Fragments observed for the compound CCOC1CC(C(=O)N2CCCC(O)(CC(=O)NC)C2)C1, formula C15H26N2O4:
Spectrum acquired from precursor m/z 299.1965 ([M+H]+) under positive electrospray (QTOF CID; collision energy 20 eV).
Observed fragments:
[96.081, 82] [99.045, 27] [124.077, 23] [126.092, 29] [138.092, 33] [155.119, 999] [173.129, 143] [199.109, 30]
[235.145, 194] [253.155, 342] [281.187, 298] [299.197, 589]
